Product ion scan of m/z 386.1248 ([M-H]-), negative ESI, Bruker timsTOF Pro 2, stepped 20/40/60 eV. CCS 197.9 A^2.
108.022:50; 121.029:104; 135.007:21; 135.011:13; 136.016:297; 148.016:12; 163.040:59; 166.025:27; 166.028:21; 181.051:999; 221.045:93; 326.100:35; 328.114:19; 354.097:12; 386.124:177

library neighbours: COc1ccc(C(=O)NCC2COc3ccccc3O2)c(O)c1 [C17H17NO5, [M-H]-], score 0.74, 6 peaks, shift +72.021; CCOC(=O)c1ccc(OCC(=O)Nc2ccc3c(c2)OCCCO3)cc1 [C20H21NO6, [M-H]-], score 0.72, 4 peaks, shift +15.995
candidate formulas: C20H21NO7 (+0.7 ppm), C20H22ClN3O3 (-7.5 ppm), C16H23FN3O5P (-10.0 ppm); 114 CHNOPSFCl formulas within 10 ppm
formula: C20H21NO7
fragments: 181.051 C9H9O4-; 136.016 C7H4O3-; 121.029 C7H5O2-
smiles: COC(=O)c1ccc(OC)cc1OCC(=O)Nc1ccc2c(c1)OCCCO2
